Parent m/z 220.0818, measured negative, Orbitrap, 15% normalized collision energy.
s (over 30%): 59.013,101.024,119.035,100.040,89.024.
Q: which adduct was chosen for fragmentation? [M-H]-. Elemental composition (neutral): C8H15NO6. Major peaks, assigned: 119.035 C4H7O4-; 101.024 C4H5O3-; 100.040 C4H6NO2-; 89.024 C3H5O3-; 59.013 C2H3O2-. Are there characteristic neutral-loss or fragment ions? 59.013 = acetate or sugar cross-ring ion. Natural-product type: Carbohydrates / Aminosugars and aminoglycosides / Aminosugars. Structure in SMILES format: CC(=O)NC1C(O)OC(CO)C(O)C1O.
